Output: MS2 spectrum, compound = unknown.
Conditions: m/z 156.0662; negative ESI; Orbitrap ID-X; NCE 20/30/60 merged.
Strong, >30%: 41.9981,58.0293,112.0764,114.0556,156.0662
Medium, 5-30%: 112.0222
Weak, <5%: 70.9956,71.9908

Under [M-H]-, neutral M equals 156.0662 + 1.0073 = 157.0735 Da.
A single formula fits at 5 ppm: C7H11NO3 (-2.7 ppm; RDBE 3).
Observed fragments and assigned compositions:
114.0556 C5H8NO2-, loss of ketene (C2H2O)
112.0764 C6H10NO-, loss of carbon dioxide (CO2)
58.0293 C2H4NO-, loss of C5H6O2
41.9981 CNO-, loss of C6H10O2; cyanate
What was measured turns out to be C1C(C(=O)O)CCN1C(C)=O, i.e. C7H11NO3.
